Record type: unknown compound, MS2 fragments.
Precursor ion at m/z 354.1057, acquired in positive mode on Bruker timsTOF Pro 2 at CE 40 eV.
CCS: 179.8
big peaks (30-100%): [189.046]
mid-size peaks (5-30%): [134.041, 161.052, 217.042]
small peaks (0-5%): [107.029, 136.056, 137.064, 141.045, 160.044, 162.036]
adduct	[M+H]+
formula	C19H13F2N3O2
rdbe	14
groups	amide, benzene ring, aryl fluoride
smiles	O=C(c1nn(-c2ccc(F)cc2)ccc1=O)N1CCc2cc(F)ccc21
